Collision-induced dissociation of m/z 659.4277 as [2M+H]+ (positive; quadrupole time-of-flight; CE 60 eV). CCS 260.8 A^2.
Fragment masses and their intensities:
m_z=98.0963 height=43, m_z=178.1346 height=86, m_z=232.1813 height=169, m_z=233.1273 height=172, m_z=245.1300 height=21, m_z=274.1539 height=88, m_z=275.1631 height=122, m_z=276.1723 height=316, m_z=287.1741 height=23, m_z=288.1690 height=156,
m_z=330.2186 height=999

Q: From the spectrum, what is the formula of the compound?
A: C19H27N3O2
Q: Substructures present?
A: amide, tertiary amine, aniline nitrogen, benzene ring, piperazine
Q: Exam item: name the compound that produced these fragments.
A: N-{3-[4-(cyclopropylmethyl)piperazin-1-yl]phenyl}oxolane-2-carboxamide
Q: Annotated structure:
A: O=C(Nc1cccc(N2CCN(CC3CC3)CC2)c1)C1CCCO1
